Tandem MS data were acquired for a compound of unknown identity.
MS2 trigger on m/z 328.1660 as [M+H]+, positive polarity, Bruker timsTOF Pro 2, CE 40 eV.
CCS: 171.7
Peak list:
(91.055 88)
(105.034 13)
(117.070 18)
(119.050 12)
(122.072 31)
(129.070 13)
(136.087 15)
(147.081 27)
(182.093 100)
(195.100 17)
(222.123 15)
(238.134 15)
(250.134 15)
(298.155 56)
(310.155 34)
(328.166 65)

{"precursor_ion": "C18H22N3O3+", "fragments": "310.155 C18H20N3O2+; 298.155 C17H20N3O2+; 238.134 C15H16N3+; 182.093 C8H12N3O2+; 147.081 C10H11O+; 122.072 C6H8N3+; 117.070 C9H9+; 91.055 C7H7+", "neutral_losses": "H2O (water) to 310.155, CH2O (formaldehyde) to 298.155", "formula": "C18H21N3O3", "rdbe": "10", "groups": "ester; methoxy; benzene ring", "smiles": "C1(C(=O)OC)CCn2c(nnc2C2OCCC2c2ccccc2)C1"}
